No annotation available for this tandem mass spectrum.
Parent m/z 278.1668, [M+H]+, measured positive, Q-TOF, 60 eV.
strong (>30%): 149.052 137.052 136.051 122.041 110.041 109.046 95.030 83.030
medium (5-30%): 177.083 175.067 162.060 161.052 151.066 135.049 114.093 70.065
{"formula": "C15H20FN3O", "rdbe": "7", "groups": "alcohol; tertiary amine; benzene ring; imidazole; aryl fluoride", "smiles": "CCn1c(CN(CCO)C2CC2)nc2cc(F)ccc21"}
